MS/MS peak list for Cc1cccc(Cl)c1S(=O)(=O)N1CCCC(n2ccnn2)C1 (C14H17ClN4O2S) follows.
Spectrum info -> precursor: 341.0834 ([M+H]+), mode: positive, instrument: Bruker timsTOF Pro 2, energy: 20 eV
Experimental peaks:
(125.0162, 31)
(188.9783, 70) = C7H6ClO2S+
(218.0046, 201) = C8H9ClNO2S+
(272.0512, 999) = C12H15ClNO2S+
(341.0838, 83) = C14H18ClN4O2S+
Collision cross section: 171.3
